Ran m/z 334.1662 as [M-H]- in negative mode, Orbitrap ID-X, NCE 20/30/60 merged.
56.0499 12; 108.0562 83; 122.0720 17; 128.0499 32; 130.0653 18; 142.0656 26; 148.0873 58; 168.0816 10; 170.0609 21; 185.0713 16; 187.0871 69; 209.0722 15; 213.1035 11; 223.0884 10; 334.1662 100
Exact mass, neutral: 335.1746. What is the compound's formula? C19H21N5O. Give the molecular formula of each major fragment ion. 187.0871 C11H11N2O-; 148.0873 C8H10N3-; 142.0656 C10H8N-; 128.0499 C9H6N-; 108.0562 C5H6N3-. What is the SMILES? Cc1ccc(N2CC(N(C)C(=O)Cc3c[nH]c4ccccc34)C2)nn1.
